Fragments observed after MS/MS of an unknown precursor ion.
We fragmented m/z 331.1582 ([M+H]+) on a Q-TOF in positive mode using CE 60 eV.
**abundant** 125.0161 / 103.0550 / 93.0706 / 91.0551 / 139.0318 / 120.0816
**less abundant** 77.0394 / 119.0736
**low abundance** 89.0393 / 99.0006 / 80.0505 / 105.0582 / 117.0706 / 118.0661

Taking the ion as [M+H]+, the neutral mass is 331.1582 - 1.0073 = 330.1509 Da.
Accurate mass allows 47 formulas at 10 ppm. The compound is C19H23ClN2O (+3.1 ppm, 9 rings plus double bonds).
Formulas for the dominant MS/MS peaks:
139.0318 C8H8Cl+, loss of C11H16N2O
125.0161 C7H6Cl+, loss of C12H18N2O; chlorobenzyl
120.0816 C8H10N+, loss of C11H14ClNO
119.0736 C8H9N+, loss of C11H15ClNO
103.0550 C8H7+, loss of C11H17ClN2O
93.0706 C7H9+, loss of C12H15ClN2O
91.0551 C7H7+, loss of C12H17ClN2O; benzyl/tropylium
89.0393 C7H5+, loss of C12H19ClN2O
77.0394 C6H5+, loss of C13H19ClN2O; phenyl
Substructure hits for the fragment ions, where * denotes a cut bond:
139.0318 *CCc1ccc(Cl)cc1
125.0161 *Cc1ccc(Cl)cc1
Which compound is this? 3-(4-chlorophenyl)-N-({4-[(dimethylamino)methyl]phenyl}methyl)propanamide, C19H23ClN2O, SMILES CN(C)Cc1ccc(CNC(=O)CCc2ccc(Cl)cc2)cc1.
